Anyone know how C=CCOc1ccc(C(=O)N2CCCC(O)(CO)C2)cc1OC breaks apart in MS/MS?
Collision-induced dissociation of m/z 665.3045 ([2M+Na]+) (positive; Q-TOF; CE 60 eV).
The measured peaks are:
98.0966	12	C6H12N+
123.0812	24	C8H11O+
248.1616	6
302.1004	12	C14H17NNaO5+
344.1469	100	C17H23NNaO5+
CCS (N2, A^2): 261.2
